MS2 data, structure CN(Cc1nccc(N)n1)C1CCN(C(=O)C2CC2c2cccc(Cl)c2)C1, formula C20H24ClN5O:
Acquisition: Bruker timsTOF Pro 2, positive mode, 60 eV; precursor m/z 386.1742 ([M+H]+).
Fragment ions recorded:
ions <- data.frame(moz = c(161.016, 151.031, 144.058, 139.099, 123.067, 116.063, 115.055, 96.056),
  intensity = c(0.09, 0.05, 1.00, 0.05, 0.09, 0.27, 0.34, 0.19),
  label = c("C10H6Cl+", "C9H8Cl+", NA, "C6H11N4+", "C5H7N4+", "C9H8+", "C9H7+", "C4H6N3+"))
